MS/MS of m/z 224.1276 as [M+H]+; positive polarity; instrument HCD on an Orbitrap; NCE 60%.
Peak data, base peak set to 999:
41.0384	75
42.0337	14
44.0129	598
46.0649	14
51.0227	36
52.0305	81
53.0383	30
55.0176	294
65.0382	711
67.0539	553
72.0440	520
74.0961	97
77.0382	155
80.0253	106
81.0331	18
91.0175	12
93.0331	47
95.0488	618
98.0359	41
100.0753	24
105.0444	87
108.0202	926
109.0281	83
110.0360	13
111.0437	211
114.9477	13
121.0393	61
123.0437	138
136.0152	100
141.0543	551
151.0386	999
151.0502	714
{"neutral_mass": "223.1208", "precursor_ion": "C12H18NO3+", "fragments": "151.0386 C8H7O3+; 108.0202 C6H4O2+; 95.0488 C6H7O+; 67.0539 C5H7+; 65.0382 C5H5+", "neutral_losses": "C4H11N (diethylamine) to 151.0386", "diagnostic_ions": "77.0382 = phenyl", "formula": "C12H17NO3", "rdbe": "5", "class": "Benzenoids > Phenols > Methoxyphenols", "groups": "amide, phenol, methoxy, benzene ring", "name": "Ethamivan", "smiles": "CCN(CC)C(=O)c1ccc(O)c(OC)c1"}
